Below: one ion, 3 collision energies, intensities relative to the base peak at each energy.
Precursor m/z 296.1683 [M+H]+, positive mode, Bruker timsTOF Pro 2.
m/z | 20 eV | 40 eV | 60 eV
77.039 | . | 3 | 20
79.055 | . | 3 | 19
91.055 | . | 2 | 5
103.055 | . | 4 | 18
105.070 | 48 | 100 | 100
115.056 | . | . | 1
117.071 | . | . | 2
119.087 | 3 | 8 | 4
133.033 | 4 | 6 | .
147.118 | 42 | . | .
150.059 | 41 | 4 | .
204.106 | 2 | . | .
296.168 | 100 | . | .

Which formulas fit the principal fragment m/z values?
150.059 C5H12NO2S+, 147.118 C11H15+, 79.055 C6H7+, 77.039 C6H5+
Predicted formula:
C16H25NO2S
Which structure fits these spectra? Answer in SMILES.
C1CC(NCC(C)(C)c2ccccc2C)CS(=O)(=O)C1
